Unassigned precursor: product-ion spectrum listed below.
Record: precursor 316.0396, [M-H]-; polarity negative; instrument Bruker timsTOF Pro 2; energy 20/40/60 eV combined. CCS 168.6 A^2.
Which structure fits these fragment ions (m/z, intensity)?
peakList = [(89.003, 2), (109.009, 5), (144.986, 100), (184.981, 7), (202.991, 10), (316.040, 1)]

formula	C13H13ClFNO5
smiles	Fc1ccc(OCC(=O)N2CCOCC2C(=O)O)c(Cl)c1
